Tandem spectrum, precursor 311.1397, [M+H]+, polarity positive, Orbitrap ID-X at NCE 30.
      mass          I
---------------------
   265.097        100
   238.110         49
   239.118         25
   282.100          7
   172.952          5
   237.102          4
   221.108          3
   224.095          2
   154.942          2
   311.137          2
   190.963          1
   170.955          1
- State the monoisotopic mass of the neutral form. 310.1317
- Precursor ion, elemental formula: C18H19N2O3+
- Annotate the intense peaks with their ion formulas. 282.100 C16H14N2O3+, 265.097 C16H13N2O2+, 239.118 C15H15N2O+, 238.110 C15H14N2O+, 237.102 C15H13N2O+
- Assign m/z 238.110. C15H14N2O+
- Losses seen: C2H6O (ethanol) to 265.097
- Empirical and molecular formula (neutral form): C18H18N2O3
- Anyone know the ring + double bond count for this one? 11
- Groups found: ester; lactam; benzene ring
- What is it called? VEGF Receptor 2 Kinase Inhibitor I
- Structure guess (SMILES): CCOC(=O)c1c(C)[nH]c(C=C2C(=O)Nc3ccccc32)c1C
